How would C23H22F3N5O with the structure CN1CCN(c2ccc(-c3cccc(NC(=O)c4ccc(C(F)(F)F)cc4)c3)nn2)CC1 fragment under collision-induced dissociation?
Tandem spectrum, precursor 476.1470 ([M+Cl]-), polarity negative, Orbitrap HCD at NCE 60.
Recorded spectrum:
over 30%:
121.0764, 145.0262
5 to 30%:
41.9980, 165.0660, 217.0434, 225.0772, 294.1331, 440.1699
up to 5%:
189.0160
